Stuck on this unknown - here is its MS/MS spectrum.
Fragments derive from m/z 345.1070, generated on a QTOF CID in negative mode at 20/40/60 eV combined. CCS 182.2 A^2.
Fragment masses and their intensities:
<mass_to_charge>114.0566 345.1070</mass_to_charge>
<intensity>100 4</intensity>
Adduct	[M-H]-
Precursor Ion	C15H16F3N2O4-
Fragments	114.0566 C5H8NO2-
Formula	C15H17F3N2O4
Groups	carboxylic acid; urea; benzene ring; pyrrolidine; trifluoromethyl
Smiles	O=C(O)C1CCN(C(=O)NCc2ccccc2OCC(F)(F)F)C1
Name	1-({[2-(2,2,2-trifluoroethoxy)phenyl]methyl}carbamoyl)pyrrolidine-3-carboxylic acid
